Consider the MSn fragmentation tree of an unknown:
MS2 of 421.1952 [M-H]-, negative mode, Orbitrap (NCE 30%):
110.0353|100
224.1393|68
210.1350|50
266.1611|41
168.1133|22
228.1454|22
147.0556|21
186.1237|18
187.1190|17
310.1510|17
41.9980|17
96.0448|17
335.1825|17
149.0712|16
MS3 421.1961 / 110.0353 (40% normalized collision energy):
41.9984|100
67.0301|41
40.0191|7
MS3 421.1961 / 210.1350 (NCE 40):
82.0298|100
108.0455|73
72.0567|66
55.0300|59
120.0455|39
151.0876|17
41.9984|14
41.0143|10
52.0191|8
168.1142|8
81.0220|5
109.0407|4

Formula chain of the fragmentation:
C17H25N8O5-, minus C13H21N5O4 gives C4H4N3O-
Formula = C17H26N8O5
Class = Organic acids and derivatives > Carboxylic acids and derivatives
Np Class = Carbohydrates > Nucleosides > Pyrimidine nucleos(t)ides
Smiles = O1C(C(=O)O)C(NC(=O)CC(N)CCN(C)C(=N)N)C=CC1n1ccc(N)nc1=O
Name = Blasticidin S
